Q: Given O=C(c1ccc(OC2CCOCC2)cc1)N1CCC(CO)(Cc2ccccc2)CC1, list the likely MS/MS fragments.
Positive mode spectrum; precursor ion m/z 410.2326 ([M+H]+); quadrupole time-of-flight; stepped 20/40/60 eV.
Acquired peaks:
- Big peaks [above 30% of base peak]: 121.030, 410.235
- Mid-size peaks [5-30%]: 93.034, 205.087
- Small peaks [below 5%]: 188.144, 206.155
